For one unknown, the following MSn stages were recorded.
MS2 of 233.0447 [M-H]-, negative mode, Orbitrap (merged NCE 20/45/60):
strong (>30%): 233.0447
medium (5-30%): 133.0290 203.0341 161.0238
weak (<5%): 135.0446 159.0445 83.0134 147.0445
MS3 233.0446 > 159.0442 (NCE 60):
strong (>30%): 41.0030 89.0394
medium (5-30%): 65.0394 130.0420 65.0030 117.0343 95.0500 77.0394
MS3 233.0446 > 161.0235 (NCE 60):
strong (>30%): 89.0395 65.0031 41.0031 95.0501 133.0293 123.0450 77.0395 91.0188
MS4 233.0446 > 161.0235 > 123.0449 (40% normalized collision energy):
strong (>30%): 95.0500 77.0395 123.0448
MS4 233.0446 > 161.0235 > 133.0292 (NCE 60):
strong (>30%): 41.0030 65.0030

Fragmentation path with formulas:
C12H9O5- -(C2H2O3)-> C10H7O2-
C12H9O5- -(C3H4O2)-> C9H5O3- -(CO)-> C8H5O2-
Candidate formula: C12H10O5. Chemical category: Phenylpropanoids and polyketides > Coumarins and derivatives > Hydroxycoumarins. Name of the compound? Armillarisin A. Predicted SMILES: CC(=O)c1cc2c(CO)cc(O)cc2oc1=O.
